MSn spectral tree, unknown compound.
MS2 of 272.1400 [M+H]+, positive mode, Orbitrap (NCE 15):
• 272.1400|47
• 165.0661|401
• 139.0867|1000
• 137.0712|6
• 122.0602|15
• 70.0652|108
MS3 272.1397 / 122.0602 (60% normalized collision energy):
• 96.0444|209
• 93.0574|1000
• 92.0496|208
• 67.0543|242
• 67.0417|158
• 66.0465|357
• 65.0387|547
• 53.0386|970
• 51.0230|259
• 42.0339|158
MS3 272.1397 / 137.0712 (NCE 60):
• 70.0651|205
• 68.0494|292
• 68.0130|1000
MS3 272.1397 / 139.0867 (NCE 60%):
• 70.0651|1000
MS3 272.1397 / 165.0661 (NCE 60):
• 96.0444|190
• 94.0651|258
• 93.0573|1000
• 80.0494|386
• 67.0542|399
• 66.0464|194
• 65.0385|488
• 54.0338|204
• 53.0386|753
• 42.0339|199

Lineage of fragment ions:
C15H18N3O2+, minus C8H10N2O gives C7H8NO+
C15H18N3O2+, minus C8H9NO gives C7H9N2O+
C15H18N3O2+, minus C8H7NO gives C7H11N2O+
C15H18N3O2+, minus C7H9N gives C8H9N2O2+
Question: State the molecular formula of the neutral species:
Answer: C15H17N3O2
Question: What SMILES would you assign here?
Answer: Cc1ccc(NC(=O)N2CCCC2c2ccon2)cc1
